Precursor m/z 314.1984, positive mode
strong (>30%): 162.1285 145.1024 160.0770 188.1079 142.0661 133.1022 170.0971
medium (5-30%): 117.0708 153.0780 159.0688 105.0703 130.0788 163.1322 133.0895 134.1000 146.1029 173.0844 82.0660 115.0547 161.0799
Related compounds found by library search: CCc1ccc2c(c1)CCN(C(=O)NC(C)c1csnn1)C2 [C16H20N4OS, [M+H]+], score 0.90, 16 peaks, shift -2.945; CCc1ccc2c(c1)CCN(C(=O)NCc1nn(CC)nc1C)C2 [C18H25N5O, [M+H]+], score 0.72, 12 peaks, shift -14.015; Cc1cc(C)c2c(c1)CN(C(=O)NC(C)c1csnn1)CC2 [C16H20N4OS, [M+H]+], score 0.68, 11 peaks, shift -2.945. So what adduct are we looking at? [M+H]+. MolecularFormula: C17H23N5O. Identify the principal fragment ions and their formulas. 188.1079 C12H14NO+, 162.1285 C11H16N+, 160.0770 C10H10NO+, 145.1024 C11H13+, 142.0661 C10H8N+. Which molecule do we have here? 6-ethyl-N-[(1-ethyl-1H-1,2,3-triazol-4-yl)methyl]-1,2,3,4-tetrahydroisoquinoline-2-carboxamide. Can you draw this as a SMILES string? c1cc2c(cc1CC)CCN(C(=O)NCc1cn(CC)nn1)C2. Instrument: Bruker timsTOF Pro 2. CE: 40 eV. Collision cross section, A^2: 183.4.
